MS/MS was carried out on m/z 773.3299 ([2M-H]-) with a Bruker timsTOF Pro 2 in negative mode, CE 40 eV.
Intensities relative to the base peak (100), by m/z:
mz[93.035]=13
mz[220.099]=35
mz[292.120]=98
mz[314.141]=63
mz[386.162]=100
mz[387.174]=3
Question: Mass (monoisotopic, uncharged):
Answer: 387.1682
Question: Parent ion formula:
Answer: C42H49N2O12-
Question: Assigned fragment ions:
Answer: 386.162 C21H24NO6-; 314.141 C18H20NO4-; 292.120 C15H18NO5-; 220.099 C12H14NO3-; 93.035 C6H5O-
Question: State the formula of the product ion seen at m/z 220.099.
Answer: C12H14NO3-
Question: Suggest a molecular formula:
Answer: C21H25NO6
Question: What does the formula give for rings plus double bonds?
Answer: 10
Question: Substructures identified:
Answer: carboxylic acid; amide; benzene ring; furan
Question: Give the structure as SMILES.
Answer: Cc1oc(C(=O)N(CCC(=O)O)C2CCOCC2)cc1COc1ccccc1
